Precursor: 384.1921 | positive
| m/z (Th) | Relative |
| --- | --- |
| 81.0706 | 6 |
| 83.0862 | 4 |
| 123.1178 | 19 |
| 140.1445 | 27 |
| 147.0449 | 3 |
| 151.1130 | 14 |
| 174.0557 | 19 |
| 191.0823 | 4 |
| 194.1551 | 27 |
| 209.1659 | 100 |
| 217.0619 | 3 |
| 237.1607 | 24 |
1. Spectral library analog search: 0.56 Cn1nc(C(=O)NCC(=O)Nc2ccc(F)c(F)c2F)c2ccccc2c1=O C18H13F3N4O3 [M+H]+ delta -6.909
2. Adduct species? [M+H]+
3. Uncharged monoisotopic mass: 383.1845
4. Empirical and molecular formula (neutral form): C21H25N3O4
5. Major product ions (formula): 209.1659 C12H21N2O+, 194.1551 C12H20NO+, 140.1445 C9H18N+
6. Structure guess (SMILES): CC1CC(C)(C)CC2(C1)NC(=O)N(CCN1C(=O)c3ccccc3C1=O)C2=O
7. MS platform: Bruker timsTOF Pro 2
8. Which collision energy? 40 eV
9. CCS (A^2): 194.9
